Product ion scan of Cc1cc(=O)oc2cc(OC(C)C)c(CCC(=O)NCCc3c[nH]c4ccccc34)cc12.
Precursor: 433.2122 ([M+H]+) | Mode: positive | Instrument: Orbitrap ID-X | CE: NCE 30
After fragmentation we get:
• (231.065) 77 "C13H11O4+"
• (189.055) 4 "C11H9O3+"
• (186.128) 10
• (161.107) 11 "C10H13N2+"
• (144.081) 100 "C10H10N+"
